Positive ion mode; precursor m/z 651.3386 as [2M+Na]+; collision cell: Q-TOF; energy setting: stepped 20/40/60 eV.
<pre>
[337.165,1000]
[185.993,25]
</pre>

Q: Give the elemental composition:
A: C17H22N4O2
